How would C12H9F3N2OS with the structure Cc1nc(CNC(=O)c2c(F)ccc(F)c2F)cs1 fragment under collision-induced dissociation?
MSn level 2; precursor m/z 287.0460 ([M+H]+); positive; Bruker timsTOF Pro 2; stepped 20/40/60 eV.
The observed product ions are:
70.996 / 11
112.022 / 100
131.011 / 4 [C6H2F3+]
159.006 / 6 [C7H2F3O+]
287.047 / 35 [C12H10F3N2OS+]
